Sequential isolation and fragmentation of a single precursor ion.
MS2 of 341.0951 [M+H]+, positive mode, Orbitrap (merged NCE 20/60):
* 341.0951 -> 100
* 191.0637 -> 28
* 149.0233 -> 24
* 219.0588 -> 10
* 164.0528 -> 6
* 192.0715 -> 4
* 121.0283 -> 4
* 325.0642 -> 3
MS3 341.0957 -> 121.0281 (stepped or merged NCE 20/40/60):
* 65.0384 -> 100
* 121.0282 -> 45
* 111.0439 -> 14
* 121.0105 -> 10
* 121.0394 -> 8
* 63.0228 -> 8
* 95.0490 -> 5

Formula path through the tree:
C18H17N2O3S+ -(C11H12N2OS)-> C7H5O2+
Which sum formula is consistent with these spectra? C18H16N2O3S. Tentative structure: c1c(C(=O)c2sc3nc(C)c(C)c(C)c3c2N)ccc2c1OCO2. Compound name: (3-amino-4,5,6-trimethylthieno[2,3-b]pyridin-2-yl)(1,3-benzodioxol-5-yl)methanone.
